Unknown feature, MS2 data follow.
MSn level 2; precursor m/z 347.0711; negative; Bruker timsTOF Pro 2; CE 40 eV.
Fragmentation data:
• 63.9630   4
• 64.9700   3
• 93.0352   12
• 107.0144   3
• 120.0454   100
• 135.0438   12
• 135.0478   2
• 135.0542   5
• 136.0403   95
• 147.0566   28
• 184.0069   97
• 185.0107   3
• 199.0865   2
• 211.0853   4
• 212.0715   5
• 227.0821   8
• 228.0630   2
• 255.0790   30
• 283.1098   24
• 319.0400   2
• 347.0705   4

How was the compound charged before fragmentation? [M-H]-
What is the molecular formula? C16H16N2O5S
Name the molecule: 4-{[(2,3-dihydro-1,4-benzodioxin-6-yl)methyl]sulfamoyl}benzamide
2D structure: NC(=O)c1ccc(S(=O)(=O)NCc2ccc3c(c2)OCCO3)cc1
